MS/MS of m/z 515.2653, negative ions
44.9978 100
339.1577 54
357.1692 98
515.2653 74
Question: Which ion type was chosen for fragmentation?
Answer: [M+HCOO]-
Question: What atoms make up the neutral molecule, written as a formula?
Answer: C28H38O6
Question: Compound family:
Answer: Hydroxysteroids
Question: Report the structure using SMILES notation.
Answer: C1CCCCC1C1OC2CC3C4CCC5=CC(=O)C=CC5(C)C4C(O)CC3(C)C2(C(=O)CO)O1
Question: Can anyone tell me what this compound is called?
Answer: Desisobutyrylciclesonide
Question: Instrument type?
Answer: Orbitrap ID-X
Question: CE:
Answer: NCE 20
